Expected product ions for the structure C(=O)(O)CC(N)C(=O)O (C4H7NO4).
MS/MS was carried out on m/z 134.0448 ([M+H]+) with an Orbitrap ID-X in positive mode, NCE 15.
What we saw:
strong (>30%): 74.0234 88.0391
medium (5-30%): 43.0178 46.0287 116.0341 134.0447
